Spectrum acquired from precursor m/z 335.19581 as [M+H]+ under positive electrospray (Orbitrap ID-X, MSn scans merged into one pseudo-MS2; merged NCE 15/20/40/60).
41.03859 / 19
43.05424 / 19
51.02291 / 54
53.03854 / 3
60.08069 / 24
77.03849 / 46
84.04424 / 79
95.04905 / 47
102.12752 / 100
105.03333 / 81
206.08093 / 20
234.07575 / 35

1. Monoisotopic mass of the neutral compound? 334.1893
2. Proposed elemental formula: C18H26N2O4
3. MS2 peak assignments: 105.03333 C7H5O+, 102.12752 C6H16N+, 95.04905 C6H7O+, 84.04424 C4H6NO+, 51.02291 C4H3+
4. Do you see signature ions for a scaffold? 105.03333 = benzoyl, 77.03849 = phenyl
5. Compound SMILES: CCCN(CCC)C(=O)C(CCC(=O)O)NC(=O)c1ccccc1
6. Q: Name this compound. proglumide
